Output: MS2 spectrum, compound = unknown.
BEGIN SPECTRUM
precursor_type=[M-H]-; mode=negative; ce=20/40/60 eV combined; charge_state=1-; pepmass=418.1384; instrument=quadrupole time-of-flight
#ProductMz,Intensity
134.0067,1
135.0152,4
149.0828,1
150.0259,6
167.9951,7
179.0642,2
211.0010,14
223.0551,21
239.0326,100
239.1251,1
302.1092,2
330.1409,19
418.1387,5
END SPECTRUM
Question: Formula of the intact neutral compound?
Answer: C19H25N5O2S2
Question: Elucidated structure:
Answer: CC(Sc1nc2sc(C)c(C)c2c(=O)n1CC)C(=O)Nc1ccnn1C(C)C
